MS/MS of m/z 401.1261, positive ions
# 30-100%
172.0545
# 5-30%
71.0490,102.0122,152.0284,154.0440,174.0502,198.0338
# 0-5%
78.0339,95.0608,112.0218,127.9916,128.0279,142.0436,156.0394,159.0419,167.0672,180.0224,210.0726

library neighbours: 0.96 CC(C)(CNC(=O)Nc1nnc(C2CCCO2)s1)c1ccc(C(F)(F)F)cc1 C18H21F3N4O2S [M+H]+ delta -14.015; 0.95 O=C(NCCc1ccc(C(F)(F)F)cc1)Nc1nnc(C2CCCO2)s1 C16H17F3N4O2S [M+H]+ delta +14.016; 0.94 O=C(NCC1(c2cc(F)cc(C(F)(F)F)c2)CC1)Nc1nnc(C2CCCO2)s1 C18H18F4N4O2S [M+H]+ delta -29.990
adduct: [M+H]+
formula: C17H19F3N4O2S
name: 3-[5-(oxolan-2-yl)-1,3,4-thiadiazol-2-yl]-1-{2-[4-(trifluoromethyl)phenyl]propyl}urea
smiles: CC(CNC(=O)Nc1nnc(C2CCCO2)s1)c1ccc(C(F)(F)F)cc1
instrument: Bruker timsTOF Pro 2
collision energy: 40 eV
ccs: 182.0
